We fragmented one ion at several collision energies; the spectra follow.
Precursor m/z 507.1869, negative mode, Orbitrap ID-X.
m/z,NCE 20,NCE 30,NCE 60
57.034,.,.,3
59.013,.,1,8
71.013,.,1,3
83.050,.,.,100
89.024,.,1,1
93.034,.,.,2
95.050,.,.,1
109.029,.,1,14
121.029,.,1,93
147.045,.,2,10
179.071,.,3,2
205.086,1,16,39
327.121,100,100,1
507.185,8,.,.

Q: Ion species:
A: [M-H]-
Q: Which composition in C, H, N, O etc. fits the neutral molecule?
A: C25H32O11
Q: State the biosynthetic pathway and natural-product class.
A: Shikimates and Phenylpropanoids; Diarylheptanoids
Q: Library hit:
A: Hirsutanonol5-O-glucoside
Q: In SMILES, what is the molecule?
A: C(CC(CC(=O)CCc1ccc(O)c(O)c1)OC1OC(CO)C(O)C(O)C1O)c1ccc(O)c(O)c1
